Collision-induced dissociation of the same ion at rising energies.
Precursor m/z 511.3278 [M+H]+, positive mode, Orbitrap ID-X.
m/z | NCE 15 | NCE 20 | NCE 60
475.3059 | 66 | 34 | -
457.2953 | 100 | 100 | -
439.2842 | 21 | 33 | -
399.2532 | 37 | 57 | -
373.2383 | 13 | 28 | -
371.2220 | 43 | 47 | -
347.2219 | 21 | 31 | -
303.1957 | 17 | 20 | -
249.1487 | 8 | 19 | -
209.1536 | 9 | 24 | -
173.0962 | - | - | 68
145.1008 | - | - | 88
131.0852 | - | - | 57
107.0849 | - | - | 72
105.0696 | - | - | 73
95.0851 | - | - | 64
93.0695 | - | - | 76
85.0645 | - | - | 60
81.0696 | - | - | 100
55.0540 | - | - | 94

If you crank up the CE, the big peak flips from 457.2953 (C28H41O5+) to 81.0696 (C6H9+).
1. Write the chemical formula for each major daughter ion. 475.3059 C28H43O6+; 457.2953 C28H41O5+; 439.2842 C28H39O4+; 399.2532 C25H35O4+; 373.2383 C23H33O4+; 371.2220 C23H31O4+; 347.2219 C21H31O4+; 303.1957 C19H27O3+
2. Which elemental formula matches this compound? C28H46O8
3. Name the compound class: Steroids and steroid derivatives / Bile acids, alcohols and derivatives
4. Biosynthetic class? Terpenoids; Steroids; Ecdysteroids
5. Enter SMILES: CC(CC(O)C(C)(O)C1CCC2(O)C3=CC(=O)C4CC(O)C(O)CC4(C)C3CCC12C)C(C)(O)CO
6. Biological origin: Chenopodium quinoa
